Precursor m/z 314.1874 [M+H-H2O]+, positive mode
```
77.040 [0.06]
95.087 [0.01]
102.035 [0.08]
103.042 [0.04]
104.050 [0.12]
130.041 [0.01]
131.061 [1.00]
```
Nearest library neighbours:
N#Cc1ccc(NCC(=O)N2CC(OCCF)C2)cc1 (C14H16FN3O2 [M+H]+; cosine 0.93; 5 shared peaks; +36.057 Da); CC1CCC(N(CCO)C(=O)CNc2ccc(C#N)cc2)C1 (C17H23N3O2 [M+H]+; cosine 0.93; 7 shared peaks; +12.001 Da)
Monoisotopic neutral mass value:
331.1896
What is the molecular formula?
C18H25N3O3
Which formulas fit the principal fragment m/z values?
131.061 C8H7N2+, 104.050 C7H6N+, 102.035 C7H4N+
Which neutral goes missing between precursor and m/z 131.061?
C10H17NO2
Does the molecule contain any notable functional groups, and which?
amide; alcohol; aniline nitrogen; nitrile; benzene ring
SMILES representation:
CC(C)(CNC(=O)CNc1ccc(C#N)cc1)C1(O)CCOCC1
MS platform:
Bruker timsTOF Pro 2
CE:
60 eV
Collision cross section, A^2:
186.8
